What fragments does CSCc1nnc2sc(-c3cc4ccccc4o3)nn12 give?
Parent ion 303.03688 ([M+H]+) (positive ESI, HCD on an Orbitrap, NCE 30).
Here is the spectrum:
strong (>30%): 83.99000 255.03346 [C12H7N4OS+]
medium (5-30%): 303.03708 [C13H11N4OS2+] 157.03934 161.00537
weak (<5%): 62.01825 [C2H6S+] 256.04111 [C12H8N4OS+] 230.03833 155.04874
